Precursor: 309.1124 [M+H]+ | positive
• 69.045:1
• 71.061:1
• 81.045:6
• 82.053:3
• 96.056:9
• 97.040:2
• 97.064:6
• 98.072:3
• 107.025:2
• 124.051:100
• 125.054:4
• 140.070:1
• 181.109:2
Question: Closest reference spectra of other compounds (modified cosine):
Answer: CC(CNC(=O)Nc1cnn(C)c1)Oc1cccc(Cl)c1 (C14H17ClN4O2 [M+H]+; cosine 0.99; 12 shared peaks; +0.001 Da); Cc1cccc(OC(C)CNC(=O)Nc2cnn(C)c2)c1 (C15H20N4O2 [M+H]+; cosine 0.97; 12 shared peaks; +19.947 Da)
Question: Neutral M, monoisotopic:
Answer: 308.1040
Question: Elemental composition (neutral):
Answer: C14H17ClN4O2
Question: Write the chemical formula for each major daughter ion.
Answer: 124.051 C5H6N3O+; 96.056 C4H6N3+; 81.045 C4H5N2+
Question: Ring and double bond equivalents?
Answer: 8
Question: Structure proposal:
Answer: CC(CNC(=O)Nc1cnn(C)c1)Oc1ccccc1Cl
Question: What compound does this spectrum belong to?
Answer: 1-[2-(2-chlorophenoxy)propyl]-3-(1-methyl-1H-pyrazol-4-yl)urea
Question: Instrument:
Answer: Bruker timsTOF Pro 2
Question: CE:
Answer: 40 eV
Question: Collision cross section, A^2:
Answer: 173.4
